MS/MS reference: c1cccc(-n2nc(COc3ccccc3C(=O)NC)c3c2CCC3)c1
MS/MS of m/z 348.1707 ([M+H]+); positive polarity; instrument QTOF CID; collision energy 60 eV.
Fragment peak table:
77.0393 57 C6H5+
104.0502 27 C7H6N+
115.0552 13
117.0578 70 C8H7N+
128.0505 22
128.0622 14
129.0704 16
130.0661 42
142.0656 22
154.0667 17 C11H8N+
155.0612 16 C10H7N2+
156.0818 100
168.0813 22 C12H10N+
169.0772 24 C11H9N2+
170.0972 37
181.0768 22 C12H9N2+
182.0847 28 C12H10N2+
195.0922 24 C13H11N2+
196.1001 20 C13H12N2+
197.1082 99 C13H13N2+
